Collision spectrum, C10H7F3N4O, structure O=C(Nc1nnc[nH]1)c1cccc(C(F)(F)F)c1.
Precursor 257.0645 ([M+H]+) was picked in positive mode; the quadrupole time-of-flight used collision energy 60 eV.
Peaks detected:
strong (>30%): 145.0267 [C7H4F3+]
medium (5-30%): 95.0298 125.0207
weak (<5%): 75.0232 [C6H3+] 121.0331 171.0293 173.0259
Ion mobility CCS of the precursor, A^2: 157.0
